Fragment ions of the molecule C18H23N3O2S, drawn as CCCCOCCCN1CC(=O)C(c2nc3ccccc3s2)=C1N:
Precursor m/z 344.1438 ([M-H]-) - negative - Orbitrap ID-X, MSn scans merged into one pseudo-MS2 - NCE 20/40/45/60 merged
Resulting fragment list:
41.0144  3,
41.9984  7,
50.0035  4,
52.0191  3,
57.9756  4,
65.0144  10,
95.9788  3,
134.0070  9,
148.0226  5,
149.0178  7,
172.0101  5,
173.0178  39,
187.0333  10,
214.0205  4,
229.0315  4,
230.0391  100,
270.0704  17,
344.1436  4
